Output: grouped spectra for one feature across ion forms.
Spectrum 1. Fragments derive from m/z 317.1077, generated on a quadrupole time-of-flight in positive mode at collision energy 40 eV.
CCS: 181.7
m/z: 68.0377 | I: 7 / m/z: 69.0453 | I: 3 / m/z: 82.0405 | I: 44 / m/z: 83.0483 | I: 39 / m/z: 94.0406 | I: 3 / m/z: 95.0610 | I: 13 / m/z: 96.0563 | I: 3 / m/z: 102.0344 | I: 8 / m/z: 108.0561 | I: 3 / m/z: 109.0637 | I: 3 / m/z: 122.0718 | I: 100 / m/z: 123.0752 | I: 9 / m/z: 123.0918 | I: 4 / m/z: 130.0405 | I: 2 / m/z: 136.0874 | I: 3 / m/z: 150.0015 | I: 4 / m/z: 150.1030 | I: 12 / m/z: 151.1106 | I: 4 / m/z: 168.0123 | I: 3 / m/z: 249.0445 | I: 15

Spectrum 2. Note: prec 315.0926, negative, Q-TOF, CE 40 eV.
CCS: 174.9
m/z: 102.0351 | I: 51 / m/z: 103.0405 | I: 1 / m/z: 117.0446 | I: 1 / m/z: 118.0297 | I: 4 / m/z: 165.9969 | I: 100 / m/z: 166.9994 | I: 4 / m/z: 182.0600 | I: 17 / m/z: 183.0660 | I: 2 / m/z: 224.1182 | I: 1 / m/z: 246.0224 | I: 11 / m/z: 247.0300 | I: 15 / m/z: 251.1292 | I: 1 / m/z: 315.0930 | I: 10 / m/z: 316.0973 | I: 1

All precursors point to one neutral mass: 316.1004 from 317.1077 as [M+H]+; 316.0999 from 315.0926 as [M-H]-.
- Which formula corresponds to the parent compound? C15H16N4O2S
- Exercise: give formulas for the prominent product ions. from the [M-H]- precursor, 247.0300 C10H7N4O2S-, 246.0224 C10H6N4O2S-, 165.9969 C7H4NO2S-, 102.0351 C7H4N-
- Putative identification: 3-cyano-N-cyclopentyl-N-(1H-pyrazol-4-yl)benzene-1-sulfonamide
- Can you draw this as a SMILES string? c1c(C#N)cccc1S(=O)(=O)N(c1cn[nH]c1)C1CCCC1
